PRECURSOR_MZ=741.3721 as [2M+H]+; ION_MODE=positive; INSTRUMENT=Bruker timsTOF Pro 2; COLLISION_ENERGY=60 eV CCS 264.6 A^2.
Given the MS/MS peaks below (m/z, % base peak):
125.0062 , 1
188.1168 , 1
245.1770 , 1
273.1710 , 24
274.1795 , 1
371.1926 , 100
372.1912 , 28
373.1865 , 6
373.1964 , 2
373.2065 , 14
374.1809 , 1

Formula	C20H26N4OS
Smiles	Cc1ccc(N2CCC3(CC2)CC(C)N(C(=O)c2ccc(C)s2)C3)nn1
